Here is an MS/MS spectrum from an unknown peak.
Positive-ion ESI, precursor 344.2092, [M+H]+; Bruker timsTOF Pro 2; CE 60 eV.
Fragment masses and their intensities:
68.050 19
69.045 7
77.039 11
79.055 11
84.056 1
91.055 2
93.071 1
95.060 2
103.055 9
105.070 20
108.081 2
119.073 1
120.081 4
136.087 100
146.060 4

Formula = C18H25N5O2
Smiles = CCOCc1cccc(CNC(=O)NC2CCCn3nc(C)nc32)c1
